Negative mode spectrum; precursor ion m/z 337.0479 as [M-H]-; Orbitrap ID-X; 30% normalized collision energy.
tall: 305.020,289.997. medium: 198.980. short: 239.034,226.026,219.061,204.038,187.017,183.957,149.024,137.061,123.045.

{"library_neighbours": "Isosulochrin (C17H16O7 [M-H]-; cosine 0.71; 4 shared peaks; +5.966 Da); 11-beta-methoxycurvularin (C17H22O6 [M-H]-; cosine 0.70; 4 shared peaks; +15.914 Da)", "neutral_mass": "338.0557", "candidate_formulas": "C14H17ClF2O3S (-1.0 ppm), C16H15ClO6 (-1.6 ppm), C9H12ClFN6O5 (+3.0 ppm), C9H21Cl2N2O5P (-4.0 ppm); 61 CHNOPSFCl formulas within 5 ppm", "formula": "C16H15ClO6", "fragments": "305.020 C15H10ClO5-, 289.997 C14H7ClO5-, 239.034 C14H7O4-, 198.980 C8H4ClO4-, 149.024 C8H5O3-", "class": "Benzene and substituted derivatives / Benzophenones", "np_class": "Polyketides / Phloroglucinols", "smiles": "c1(OC)cc(O)c(C(=O)c2c(C)cc(O)cc2OC)c(O)c1Cl", "name": "Griseophenone B", "main_family": "Trichocomaceae"}
